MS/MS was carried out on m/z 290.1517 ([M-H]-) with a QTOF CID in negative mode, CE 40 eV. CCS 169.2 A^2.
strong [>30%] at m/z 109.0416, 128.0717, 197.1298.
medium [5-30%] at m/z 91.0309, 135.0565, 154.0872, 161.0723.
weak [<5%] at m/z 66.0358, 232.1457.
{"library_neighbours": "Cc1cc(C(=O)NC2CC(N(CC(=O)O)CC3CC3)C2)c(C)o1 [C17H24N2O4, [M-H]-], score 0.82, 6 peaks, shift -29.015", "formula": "C15H21N3O3", "groups": "carboxylic acid; amide; tertiary amine", "smiles": "O=C(O)CN(CC1CC1)C1CC(NC(=O)c2ccc[nH]2)C1"}
